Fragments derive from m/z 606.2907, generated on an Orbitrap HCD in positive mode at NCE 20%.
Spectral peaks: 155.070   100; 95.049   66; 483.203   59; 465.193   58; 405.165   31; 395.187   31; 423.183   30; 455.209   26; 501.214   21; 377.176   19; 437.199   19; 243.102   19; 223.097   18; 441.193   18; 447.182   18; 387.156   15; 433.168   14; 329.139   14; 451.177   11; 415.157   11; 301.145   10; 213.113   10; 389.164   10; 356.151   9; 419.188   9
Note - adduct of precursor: [M+NH4]+
Assigned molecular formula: C31H40O11
Key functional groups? ester, lactone, ketone, alcohol, methoxy, furan, epoxide
Predicted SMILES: COC(=O)C(O)C1C(C)(C)C(OC(=O)C(C)C)C2(O)C(=O)C1(C)C1CCC3(C)C(c4ccoc4)OC(=O)CC3C13OC23
What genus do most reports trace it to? Swietenia
